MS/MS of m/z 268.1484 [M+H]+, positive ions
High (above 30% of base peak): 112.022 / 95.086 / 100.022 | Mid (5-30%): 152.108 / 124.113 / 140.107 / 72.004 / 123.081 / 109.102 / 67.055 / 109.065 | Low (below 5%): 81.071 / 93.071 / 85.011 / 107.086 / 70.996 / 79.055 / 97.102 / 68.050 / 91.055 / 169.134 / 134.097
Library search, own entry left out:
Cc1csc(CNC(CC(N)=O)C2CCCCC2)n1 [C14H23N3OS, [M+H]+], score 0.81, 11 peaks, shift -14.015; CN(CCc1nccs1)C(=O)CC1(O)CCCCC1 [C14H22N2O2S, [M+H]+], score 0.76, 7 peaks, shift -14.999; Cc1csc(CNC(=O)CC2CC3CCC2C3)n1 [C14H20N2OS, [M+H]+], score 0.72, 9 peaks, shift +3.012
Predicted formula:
C13H21N3OS
Fragmentation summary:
112.022 C5H6NS+; 100.022 C4H6NS+; 95.086 C7H11+
Q: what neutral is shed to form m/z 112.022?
C8H16N2O
Putative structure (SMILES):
Cc1csc(CNC2CCCCCC2C(N)=O)n1
So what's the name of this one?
2-{[(4-methyl-1,3-thiazol-2-yl)methyl]amino}cycloheptane-1-carboxamide
Instrument:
Bruker timsTOF Pro 2
Which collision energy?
40 eV
Collision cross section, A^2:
162.5
